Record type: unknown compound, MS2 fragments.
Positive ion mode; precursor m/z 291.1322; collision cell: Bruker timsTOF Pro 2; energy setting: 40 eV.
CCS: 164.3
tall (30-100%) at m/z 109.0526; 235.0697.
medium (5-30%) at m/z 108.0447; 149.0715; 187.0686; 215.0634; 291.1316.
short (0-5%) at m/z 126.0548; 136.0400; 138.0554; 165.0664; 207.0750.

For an [M+H]+ ion, the uncharged species has mass 291.1322 - 1.0073 = 290.1249 Da.
Formula: C13H17F3N2O2, +2.5 ppm, RDBE 5 (one of 26 candidates at 10 ppm).
Reading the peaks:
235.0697 C9H10F3N2O2+, loss of butene (C4H8)
215.0634 C9H9F2N2O2+, loss of C4H9F
165.0664 C8H9N2O2+, loss of C5H9F3
149.0715 C8H9N2O+, loss of C5H9F3O
109.0526 C6H7NO+, loss of C7H11F3NO
108.0447 C6H6NO+, loss of C7H12F3NO
Substructure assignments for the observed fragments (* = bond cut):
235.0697 *N(CC(F)(F)F)C(=O)c1ccn(C)c(=O)c1
109.0526 *c1ccn(C)c(=O)c1
108.0447 *c1ccn(C)c(=O)c1
With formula C13H17F3N2O2, the structure that explains the spectrum is CC(C)CN(CC(F)(F)F)C(=O)c1ccn(C)c(=O)c1.
